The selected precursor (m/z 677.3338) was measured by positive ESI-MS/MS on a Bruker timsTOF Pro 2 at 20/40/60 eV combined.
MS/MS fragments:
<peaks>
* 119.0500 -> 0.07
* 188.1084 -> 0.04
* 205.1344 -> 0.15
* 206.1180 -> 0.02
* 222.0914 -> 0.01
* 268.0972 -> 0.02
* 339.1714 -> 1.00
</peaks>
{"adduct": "[2M+H]+", "formula": "C20H22N2O3", "precursor_ion": "C40H45N4O6+", "fragments": "339.1714 C20H23N2O3+; 205.1344 C12H17N2O+; 188.1084 C12H14NO+; 119.0500 C8H7O+", "smiles": "O=C(NC(C(=O)O)c1ccccc1)c1cccc(CN2CCCC2)c1"}
